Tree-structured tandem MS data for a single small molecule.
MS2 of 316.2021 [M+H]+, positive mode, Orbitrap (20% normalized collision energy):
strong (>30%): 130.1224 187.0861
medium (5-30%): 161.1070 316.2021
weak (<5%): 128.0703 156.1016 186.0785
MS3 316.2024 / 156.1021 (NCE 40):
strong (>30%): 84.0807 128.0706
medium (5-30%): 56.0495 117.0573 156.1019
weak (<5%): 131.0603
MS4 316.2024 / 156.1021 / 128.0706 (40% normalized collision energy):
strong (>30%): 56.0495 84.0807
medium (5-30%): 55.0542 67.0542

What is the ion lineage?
C18H26N3O2+, minus C10H12N2 gives C8H14NO2+, minus C2H4 gives C6H10NO2+
Which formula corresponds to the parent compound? C18H25N3O2
Annotated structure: CCn1cc(NC(=O)N2CCCCC2CCO)c2ccccc21
